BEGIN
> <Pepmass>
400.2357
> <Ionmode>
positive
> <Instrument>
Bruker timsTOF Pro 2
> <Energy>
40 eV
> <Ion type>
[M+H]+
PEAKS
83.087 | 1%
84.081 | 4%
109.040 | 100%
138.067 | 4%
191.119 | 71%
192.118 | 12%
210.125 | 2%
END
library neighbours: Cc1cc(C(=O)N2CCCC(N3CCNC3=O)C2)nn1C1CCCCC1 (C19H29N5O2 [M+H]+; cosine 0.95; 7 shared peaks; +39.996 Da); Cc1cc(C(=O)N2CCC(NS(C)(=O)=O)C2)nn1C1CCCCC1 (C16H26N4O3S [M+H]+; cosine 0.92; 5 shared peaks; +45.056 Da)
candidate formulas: C15H35Cl2N7O (+1.0 ppm), C20H34ClN3O3 (-1.1 ppm), C21H29N5O3 (+3.5 ppm), C16H27F2N9O (-5.6 ppm), C19H28F3N5O (+9.6 ppm); 53 CHNOPSFCl formulas within 10 ppm
formula: C21H29N5O3
smiles: Cc1cc(C(=O)N2CCC(n3ncc(C(=O)O)c3C)CC2)nn1C1CCCCC1
